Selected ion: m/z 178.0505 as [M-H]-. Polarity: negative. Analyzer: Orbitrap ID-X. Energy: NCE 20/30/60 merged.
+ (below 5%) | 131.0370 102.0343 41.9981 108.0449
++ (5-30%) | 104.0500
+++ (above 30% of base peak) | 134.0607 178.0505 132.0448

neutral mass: 179.0582
precursor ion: C9H8NO3-
fragments: 134.0607 C8H8NO-, 132.0448 C8H6NO-, 104.0500 C7H6N-
neutral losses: CO2 (carbon dioxide) to 134.0607; CH2O2 (formic acid (or H2O + CO)) to 132.0448
formula: C9H9NO3
rdbe: 6
class: Organoheterocyclic compounds > Pyridines and derivatives
groups: carboxylic acid; pyridine
smiles: O=C(O)c1cc2c([nH]c1=O)CCC2
